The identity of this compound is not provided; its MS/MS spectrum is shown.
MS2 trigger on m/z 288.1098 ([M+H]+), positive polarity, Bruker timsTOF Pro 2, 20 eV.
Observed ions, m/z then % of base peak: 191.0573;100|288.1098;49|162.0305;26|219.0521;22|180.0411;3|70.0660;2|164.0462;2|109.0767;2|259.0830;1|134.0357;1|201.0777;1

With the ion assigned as [M+H]+, the free molecule has mass 288.1098 - 1.0073 = 287.1025.
Searched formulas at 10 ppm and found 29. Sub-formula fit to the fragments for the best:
C8H16F3N5OS -0.8 ppm, 99%
C10H14FN5O4 -1.6 ppm, 100%
C13H13N5O3 +2.4 ppm, 100%
C11H15F2N5S +3.1 ppm, 98%
C8H14ClN9O +5.4 ppm, 100%
Equal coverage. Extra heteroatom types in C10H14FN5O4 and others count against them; C13H13N5O3 stands (+2.4 ppm, RDBE 10).
Sub-formulas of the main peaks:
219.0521 C9H7N4O3+, loss of C4H7N
191.0573 C8H7N4O2+, loss of C5H7NO
162.0305 C7H4N3O2+, loss of C6H10N2O
So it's O=C(c1ccc2n[nH]c(=O)n2c1)N1CC(=O)N(C2CC2)C1, which fits C13H13N5O3.
